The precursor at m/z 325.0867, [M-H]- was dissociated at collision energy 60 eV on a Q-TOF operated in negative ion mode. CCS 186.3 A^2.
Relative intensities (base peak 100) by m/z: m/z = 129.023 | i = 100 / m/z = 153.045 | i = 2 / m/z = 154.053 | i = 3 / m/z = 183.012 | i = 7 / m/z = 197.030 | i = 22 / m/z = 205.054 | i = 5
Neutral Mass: 326.0934
Candidate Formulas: C17H15ClN4O (+1.6 ppm), C8H16F5N4O2P (+2.7 ppm), C15H14N6OS (-3.1 ppm), C17H17F3OS (-3.8 ppm), C12H21ClFN2O3P (-6.9 ppm); 77 CHNOPSFCl formulas within 10 ppm
Formula: C17H15ClN4O
Smiles: Cc1nn(-c2ccc(C(=O)Nc3ccccn3)cc2)c(C)c1Cl
